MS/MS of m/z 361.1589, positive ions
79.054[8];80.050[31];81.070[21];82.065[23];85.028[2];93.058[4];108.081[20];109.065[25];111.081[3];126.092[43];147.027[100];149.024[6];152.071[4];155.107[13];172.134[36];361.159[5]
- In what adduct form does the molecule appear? [M+H]+
- Candidate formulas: C12H30ClN4O2PS (+0.2 ppm), C19H22ClFN4 (-0.2 ppm), C17H18F2N6O (+1.7 ppm), C19H24N2O3S (+2.4 ppm), C12H29N2O6PS (+9.0 ppm); 86 CHNOPSFCl formulas within 10 ppm
- Which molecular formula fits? C19H24N2O3S
- Canonical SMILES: CCOC1CC(NC(=O)NCc2csc3ccccc23)C12CCCO2
- Which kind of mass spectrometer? Bruker timsTOF Pro 2
- Energy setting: 20/40/60 eV combined
- Collision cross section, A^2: 181.9
